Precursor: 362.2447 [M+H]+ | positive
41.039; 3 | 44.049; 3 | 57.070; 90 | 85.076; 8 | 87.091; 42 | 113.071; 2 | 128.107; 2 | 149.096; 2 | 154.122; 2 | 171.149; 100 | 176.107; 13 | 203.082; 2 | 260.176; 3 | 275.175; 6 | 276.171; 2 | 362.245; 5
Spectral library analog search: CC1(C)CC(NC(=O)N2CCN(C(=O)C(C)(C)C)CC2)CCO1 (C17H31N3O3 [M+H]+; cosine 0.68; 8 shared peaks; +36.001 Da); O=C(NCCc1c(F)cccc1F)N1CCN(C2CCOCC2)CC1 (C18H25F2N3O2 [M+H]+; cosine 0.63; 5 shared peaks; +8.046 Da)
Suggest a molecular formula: C20H31N3O3
Give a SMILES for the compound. c1ccc(CCCNC(=O)N2CCN(C(=O)C(C)(C)C)CC2)cc1OC
Instrument: Orbitrap ID-X, MSn scans merged into one pseudo-MS2
Collision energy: NCE 20/30/40/60 merged
